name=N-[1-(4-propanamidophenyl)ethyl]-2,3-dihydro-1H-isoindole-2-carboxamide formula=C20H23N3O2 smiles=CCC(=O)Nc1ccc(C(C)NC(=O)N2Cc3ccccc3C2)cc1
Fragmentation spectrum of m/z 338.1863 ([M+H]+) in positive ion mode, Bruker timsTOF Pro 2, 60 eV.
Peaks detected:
120.081 999 C8H10N+
103.055 166 C8H7+
91.055 89 C7H7+
118.066 88 C8H8N+
146.061 63 C9H8NO+
77.039 58 C6H5+
93.071 51 C7H9+
93.058 48 C6H7N+
94.066 46 C6H8N+
119.050 32 C8H7O+
117.058 22 C8H7N+
Collision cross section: 192.2
